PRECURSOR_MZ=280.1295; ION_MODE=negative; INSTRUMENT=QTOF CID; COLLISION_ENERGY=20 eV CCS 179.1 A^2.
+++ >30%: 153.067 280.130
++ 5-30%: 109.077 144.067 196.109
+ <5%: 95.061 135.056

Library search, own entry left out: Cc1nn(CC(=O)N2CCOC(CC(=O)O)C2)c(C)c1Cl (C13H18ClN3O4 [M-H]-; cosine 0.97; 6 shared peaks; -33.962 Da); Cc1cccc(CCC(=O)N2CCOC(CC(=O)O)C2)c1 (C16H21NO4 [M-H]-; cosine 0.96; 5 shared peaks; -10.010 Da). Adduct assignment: [M-H]-. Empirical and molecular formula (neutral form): C13H19N3O4. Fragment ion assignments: 196.109 C9H14N3O2-, 144.067 C6H10NO3-, 109.077 C6H9N2-. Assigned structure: C1C(CC(=O)O)OCCN1C(=O)Cn1nc(C)cc1C.
